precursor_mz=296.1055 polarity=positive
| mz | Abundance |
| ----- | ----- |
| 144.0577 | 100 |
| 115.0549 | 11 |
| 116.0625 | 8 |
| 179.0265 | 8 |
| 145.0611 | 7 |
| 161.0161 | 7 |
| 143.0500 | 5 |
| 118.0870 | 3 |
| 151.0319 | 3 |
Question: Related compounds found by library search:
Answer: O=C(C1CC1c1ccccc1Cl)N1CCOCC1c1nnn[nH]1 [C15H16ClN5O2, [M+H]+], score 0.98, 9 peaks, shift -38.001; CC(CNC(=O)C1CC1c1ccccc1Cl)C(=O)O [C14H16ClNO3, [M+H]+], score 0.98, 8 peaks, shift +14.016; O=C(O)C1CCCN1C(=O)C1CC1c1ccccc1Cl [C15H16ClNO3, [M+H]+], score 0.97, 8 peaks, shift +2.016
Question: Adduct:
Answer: [M+H]+
Question: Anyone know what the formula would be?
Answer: C15H18ClNO3
Question: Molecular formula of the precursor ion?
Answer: C15H19ClNO3+
Question: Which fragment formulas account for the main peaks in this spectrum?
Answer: 179.0265 C10H8ClO+; 161.0161 C10H6Cl+; 143.0500 C10H7O+; 118.0870 C5H12NO2+; 116.0625 C9H8+; 115.0549 C9H7+
Question: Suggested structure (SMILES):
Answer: CCN(CCC(=O)O)C(=O)C1CC1c1ccccc1Cl
Question: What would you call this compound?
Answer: 3-{1-[2-(2-chlorophenyl)cyclopropyl]-N-ethylformamido}propanoic acid
Question: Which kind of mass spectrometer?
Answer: Bruker timsTOF Pro 2
Question: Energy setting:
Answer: 40 eV
Question: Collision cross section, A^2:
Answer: 164.5
